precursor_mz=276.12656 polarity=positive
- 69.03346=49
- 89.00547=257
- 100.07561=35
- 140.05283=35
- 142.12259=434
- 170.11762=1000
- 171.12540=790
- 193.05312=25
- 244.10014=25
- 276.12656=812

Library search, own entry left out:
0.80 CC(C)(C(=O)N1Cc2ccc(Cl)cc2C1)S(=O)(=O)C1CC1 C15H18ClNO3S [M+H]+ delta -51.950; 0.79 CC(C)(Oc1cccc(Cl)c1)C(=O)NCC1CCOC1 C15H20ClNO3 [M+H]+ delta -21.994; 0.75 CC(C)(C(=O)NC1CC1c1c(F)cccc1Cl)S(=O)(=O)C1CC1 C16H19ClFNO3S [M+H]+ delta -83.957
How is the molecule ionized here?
[M+H]+
Formulas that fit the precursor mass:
C10H15F2N5O2 (-0.4 ppm), C12H21NO4S (+0.6 ppm), C15H18ClN3 (+1.3 ppm), C12H19ClFN3O (-2.9 ppm), C7H16F3N5O3 (-4.5 ppm); 9 CHNOPSFCl formulas within 5 ppm
Assigned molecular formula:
C12H21NO4S
Top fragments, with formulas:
171.12540 C9H17NO2+; 170.11762 C9H16NO2+; 142.12259 C8H16NO+; 100.07561 C5H10NO+; 89.00547 C3H5OS+; 69.03346 C4H5O+
Which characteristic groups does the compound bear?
amide; sulfone; methoxy; pyrrolidine
Compound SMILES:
COC1CCN(C(=O)C(C)(C)S(=O)(=O)C2CC2)C1
Instrument:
Orbitrap ID-X
Energy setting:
20% (normalized)
